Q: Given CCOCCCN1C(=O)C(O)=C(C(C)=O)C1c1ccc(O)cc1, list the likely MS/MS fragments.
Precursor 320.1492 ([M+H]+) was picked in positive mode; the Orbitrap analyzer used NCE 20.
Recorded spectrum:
[104.106, 10] "C5H14NO+"
[147.044, 2] "C9H7O2+"
[189.054, 16] "C11H9O3+"
[231.089, 16] "C13H13NO3+"
[232.097, 13] "C13H14NO3+"
[274.108, 100] "C15H16NO4+"
[278.139, 3] "C15H20NO4+"
[320.149, 6] "C17H22NO5+"
